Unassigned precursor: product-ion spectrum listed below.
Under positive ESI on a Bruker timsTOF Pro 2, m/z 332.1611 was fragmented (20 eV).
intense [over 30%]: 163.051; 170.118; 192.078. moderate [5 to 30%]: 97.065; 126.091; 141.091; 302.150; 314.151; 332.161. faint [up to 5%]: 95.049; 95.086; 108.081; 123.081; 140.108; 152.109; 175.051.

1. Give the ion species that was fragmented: [M+H]+
2. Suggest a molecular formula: C17H21N3O4
3. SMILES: C1COC2(CCOCC2)C1NCc1nnc(-c2cccc(O)c2)o1
